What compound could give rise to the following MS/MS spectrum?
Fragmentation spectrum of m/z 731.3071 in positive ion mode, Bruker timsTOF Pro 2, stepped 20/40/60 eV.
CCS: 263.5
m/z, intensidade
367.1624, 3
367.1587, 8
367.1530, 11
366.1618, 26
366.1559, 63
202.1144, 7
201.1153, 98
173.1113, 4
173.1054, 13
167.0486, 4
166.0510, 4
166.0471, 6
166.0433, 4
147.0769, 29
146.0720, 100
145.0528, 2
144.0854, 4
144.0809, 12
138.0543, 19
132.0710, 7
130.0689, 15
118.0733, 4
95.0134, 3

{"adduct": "[2M+H]+", "precursor_ion": "C38H39N10O6+", "formula": "C19H19N5O3", "rdbe": "13", "groups": "amide; benzene ring; furan", "smiles": "N1(C(=O)C(C)NC(=O)c2ccoc2)CC(n2cc(-c3ccccc3)nn2)C1"}
